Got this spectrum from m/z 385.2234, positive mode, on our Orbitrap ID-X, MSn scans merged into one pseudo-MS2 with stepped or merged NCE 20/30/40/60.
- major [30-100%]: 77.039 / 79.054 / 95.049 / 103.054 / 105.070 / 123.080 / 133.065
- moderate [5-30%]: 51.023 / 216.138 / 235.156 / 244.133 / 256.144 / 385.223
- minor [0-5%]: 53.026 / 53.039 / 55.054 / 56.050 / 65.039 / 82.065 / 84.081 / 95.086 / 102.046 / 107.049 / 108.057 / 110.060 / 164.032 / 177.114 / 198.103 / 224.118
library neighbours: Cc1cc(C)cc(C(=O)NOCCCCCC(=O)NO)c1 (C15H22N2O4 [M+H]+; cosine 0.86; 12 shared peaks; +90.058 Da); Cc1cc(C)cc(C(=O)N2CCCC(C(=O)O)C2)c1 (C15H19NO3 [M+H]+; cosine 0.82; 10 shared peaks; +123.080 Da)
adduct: [M+H]+
candidate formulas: C21H28N4O3 (0.0 ppm), C21H36O2S2 (+1.2 ppm), C18H37FO3S2 (-1.8 ppm), C18H35ClF2N2S (-4.2 ppm), C21H31ClF2N2 (+4.5 ppm); 29 CHNOPSFCl formulas within 5 ppm
formula: C21H28N4O3
smiles: COCCn1ccc(NC(=O)C2CCCN(C(=O)c3cc(C)cc(C)c3)C2)n1
name: 1-(3,5-dimethylbenzoyl)-N-[1-(2-methoxyethyl)-1H-pyrazol-3-yl]piperidine-3-carboxamide
